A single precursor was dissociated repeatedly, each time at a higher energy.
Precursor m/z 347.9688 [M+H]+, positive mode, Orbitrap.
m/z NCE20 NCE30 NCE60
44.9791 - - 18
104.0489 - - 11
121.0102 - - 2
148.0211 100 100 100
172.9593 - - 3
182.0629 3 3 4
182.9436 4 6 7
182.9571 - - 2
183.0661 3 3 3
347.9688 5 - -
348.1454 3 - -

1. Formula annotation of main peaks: 148.0211 C8H6NS+
2. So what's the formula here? C15H10BrNO2S
3. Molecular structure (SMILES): O=C(OCc1nc2ccccc2s1)c1cccc(Br)c1
4. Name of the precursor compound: benzo[d]thiazol-2-ylmethyl 3-bromobenzoate
